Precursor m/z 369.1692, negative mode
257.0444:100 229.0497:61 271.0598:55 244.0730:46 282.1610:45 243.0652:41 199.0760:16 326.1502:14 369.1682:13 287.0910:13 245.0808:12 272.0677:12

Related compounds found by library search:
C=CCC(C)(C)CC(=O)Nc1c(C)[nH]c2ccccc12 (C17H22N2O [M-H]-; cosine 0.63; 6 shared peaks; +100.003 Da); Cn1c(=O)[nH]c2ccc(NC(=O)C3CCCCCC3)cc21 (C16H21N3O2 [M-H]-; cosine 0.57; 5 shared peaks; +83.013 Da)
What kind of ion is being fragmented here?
[M-H]-
Formulas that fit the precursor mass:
C13H25F3N6OS (+0.6 ppm), C16H31ClO7 (+1.7 ppm), C10H23F5N6O3 (+3.5 ppm), C22H26O5 (-4.2 ppm), C13H28FN4O5P (-4.5 ppm); 35 CHNOPSFCl formulas within 5 ppm
Elemental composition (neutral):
C22H26O5
Which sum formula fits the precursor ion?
C22H25O5-
Main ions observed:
282.1610 C19H22O2-, 271.0598 C15H11O5-, 257.0444 C14H9O5-, 244.0730 C14H12O4-, 229.0497 C13H9O4-
SMILES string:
c12c3c(cc(O)c1C(C)(CCC=C(C)C)C(C)O2)C(=O)C(OC)=C(C)C3=O
What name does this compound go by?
Furaquinocin C
Instrument:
Orbitrap ID-X
Collision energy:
NCE 45%
